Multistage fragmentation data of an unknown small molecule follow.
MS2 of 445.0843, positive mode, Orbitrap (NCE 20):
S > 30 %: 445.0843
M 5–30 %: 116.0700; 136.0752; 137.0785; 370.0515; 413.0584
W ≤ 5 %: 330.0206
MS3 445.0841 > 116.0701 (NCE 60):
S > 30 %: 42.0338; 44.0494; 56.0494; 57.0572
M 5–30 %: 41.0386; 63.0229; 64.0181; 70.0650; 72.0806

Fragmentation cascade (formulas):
C15H22IN6O2+ -(C10H12IN5)-> C5H10NO2+
1. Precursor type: [M+H]+
2. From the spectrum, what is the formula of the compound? C15H21IN6O2
3. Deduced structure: COC(=O)NC(C)CNc1nccc(-c2cn(C(C)C)nc2I)n1
